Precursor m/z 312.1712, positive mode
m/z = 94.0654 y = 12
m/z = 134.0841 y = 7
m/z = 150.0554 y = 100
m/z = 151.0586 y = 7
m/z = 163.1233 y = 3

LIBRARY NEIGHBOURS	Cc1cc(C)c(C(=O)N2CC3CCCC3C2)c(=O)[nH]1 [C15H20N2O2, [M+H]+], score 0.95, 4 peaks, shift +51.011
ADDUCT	[M+H]+
NEUTRAL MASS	311.1634
CANDIDATE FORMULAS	C18H21N3O2 (+1.8 ppm), C8H22FN9OS (-4.1 ppm), C13H27FNO4P (-7.2 ppm), C16H20F3N3 (+9.6 ppm); 26 CHNOPSFCl formulas within 10 ppm
FORMULA	C18H21N3O2
FRAGMENTS	150.0554 C8H8NO2+, 134.0841 C8H10N2+, 94.0654 C6H8N+
GROUPS	amide, aniline nitrogen, benzene ring, pyridine
NAME	3-(4-ethyl-1,2,3,4-tetrahydroquinoxaline-1-carbonyl)-4,6-dimethyl-1,2-dihydropyridin-2-one
SMILES	CCN1CCN(C(=O)c2c(C)cc(C)[nH]c2=O)c2ccccc21
INSTRUMENT	Bruker timsTOF Pro 2
COLLISION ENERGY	40 eV
CCS	168.7
